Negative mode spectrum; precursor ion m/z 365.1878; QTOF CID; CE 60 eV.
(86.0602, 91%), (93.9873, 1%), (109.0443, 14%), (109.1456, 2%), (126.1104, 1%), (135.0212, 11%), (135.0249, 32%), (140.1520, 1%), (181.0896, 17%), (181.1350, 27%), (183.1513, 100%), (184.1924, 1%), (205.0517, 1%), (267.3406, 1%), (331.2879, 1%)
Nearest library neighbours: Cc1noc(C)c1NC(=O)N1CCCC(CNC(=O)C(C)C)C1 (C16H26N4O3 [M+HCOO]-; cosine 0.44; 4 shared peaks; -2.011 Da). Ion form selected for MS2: [M+HCOO]-. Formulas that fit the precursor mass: C18H25FN2O2 (-1.3 ppm), C19H29O2P (-2.9 ppm), C16H30FO3P (-6.4 ppm), C14H21FN8 (+7.1 ppm); 19 CHNOPSFCl formulas within 10 ppm. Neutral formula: C18H25FN2O2. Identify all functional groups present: amide, benzene ring, piperidine, aryl fluoride. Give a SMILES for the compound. CC(C)C(=O)NCC1CCCN(C(=O)Cc2cccc(F)c2)C1.
